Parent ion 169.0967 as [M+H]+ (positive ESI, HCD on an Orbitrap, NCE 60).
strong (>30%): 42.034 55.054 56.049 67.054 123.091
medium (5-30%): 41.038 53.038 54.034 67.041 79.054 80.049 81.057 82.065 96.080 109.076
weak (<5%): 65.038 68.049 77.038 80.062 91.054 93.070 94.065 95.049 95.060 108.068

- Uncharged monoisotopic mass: 168.0899
- Parent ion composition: C8H13N2O2+
- Interpreted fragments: 123.091 C7H11N2+, 109.076 C6H9N2+, 80.049 C5H6N+
- The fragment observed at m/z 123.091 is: C7H11N2+
- Which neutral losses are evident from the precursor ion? CH2O2 (formic acid (or H2O + CO)) to 123.091, C2H4O2 (acetic acid) to 109.076
- Formula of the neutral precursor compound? C8H12N2O2
- rdbe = 4
- Can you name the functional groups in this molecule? carboxylic acid, pyrazole
- What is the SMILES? Cc1nn(CC(=O)O)c(C)c1C
